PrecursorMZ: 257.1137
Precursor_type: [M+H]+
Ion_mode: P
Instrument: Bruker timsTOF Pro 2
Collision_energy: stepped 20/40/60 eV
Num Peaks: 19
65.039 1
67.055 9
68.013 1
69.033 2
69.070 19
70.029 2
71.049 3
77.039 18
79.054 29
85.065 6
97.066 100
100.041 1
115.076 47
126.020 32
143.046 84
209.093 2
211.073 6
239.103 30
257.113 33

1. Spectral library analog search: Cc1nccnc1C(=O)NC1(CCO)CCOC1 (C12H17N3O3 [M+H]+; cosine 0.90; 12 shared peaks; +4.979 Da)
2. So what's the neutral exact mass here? 256.1059
3. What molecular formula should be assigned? C11H16N2O5
4. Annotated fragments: 143.046 C5H7N2O3+, 115.076 C6H11O2+, 97.066 C6H9O+
5. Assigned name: N-[3-(2-hydroxyethyl)oxolan-3-yl]-3-methoxy-1,2-oxazole-5-carboxamide
6. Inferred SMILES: COc1cc(C(=O)NC2(CCO)CCOC2)on1
